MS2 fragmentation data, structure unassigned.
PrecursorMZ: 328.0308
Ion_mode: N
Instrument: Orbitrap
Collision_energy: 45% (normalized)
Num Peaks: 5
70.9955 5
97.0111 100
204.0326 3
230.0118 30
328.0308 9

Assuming [M-H]-, what neutral mass results? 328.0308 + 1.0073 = 329.0381 Da.
Elemental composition C16H12ClN3OS (-2.7 ppm, RDBE 12), picked from 48 formulas within 5 ppm.
So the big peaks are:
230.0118 C11H5ClN3O-, loss of C5H6S
204.0326 C10H7ClN3-, loss of C6H4OS
97.0111 C5H5S-, loss of C11H6ClN3O
Rough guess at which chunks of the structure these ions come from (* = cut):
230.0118 *C(=O)Nc1cnc(-c2ccc(Cl)cc2)nc1
204.0326 *Nc1cnc(-c2ccc(Cl)cc2)nc1
97.0111 *c1sccc1C
Identified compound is N-[2-(4-chlorophenyl)pyrimidin-5-yl]-3-methylthiophene-2-carboxamide; C16H12ClN3OS; Cc1ccsc1C(=O)Nc1cnc(-c2ccc(Cl)cc2)nc1
